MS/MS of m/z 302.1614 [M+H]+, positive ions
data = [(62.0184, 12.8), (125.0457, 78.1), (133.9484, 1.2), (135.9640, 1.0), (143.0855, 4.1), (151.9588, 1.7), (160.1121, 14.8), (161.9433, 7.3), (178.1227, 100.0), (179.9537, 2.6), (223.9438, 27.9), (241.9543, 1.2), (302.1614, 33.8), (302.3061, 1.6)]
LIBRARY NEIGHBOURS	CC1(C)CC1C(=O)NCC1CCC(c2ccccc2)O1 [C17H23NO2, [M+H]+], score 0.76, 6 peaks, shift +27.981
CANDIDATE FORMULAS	C15H19N5O2 (+0.8 ppm), C15H27NOS2 (+2.4 ppm), C9H25Cl2N7 (-2.4 ppm), C12H20FN5O3 (-3.0 ppm), C13H24N3O3P (-4.7 ppm); 10 CHNOPSFCl formulas within 5 ppm
FORMULA	C15H19N5O2
FRAGMENTS	178.1227 C11H16NO+; 160.1121 C11H14N+; 125.0457 C4H5N4O+
NAME	rac-(3R,4S)-3-benzyl-4-hydroxy-N-(1-methyl-1H-1,2,3-triazol-5-yl)pyrrolidine-1-carboxamide
SMILES	Cn1nncc1NC(=O)N1CC(O)C(Cc2ccccc2)C1
INSTRUMENT	Orbitrap ID-X
COLLISION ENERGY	NCE 20%
